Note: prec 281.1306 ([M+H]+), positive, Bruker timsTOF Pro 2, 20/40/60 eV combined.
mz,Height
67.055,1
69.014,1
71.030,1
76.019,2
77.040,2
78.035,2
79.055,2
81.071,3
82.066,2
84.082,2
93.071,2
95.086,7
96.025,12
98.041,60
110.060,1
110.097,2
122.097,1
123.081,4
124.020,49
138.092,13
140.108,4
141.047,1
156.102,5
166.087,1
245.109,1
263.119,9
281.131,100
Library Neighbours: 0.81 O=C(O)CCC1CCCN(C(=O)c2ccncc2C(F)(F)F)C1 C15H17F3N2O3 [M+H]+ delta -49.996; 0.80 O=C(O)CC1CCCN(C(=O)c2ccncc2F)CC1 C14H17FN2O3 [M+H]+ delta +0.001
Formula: C14H17FN2O3
Precursor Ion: C14H18FN2O3+
Fragments: 263.119 C14H16FN2O2+, 156.102 C8H14NO2+, 138.092 C8H12NO+, 124.020 C6H3FNO+, 123.081 C8H11O+, 98.041 C5H5FN+, 96.025 C5H3FN+, 95.086 C7H11+
Neutral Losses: H2O (water) to 263.119
Groups: carboxylic acid, amide, pyridine, piperidine, aryl fluoride
Smiles: O=C(O)CCC1CCCCN1C(=O)c1ccncc1F
Name: 3-[1-(3-fluoropyridine-4-carbonyl)piperidin-2-yl]propanoic acid
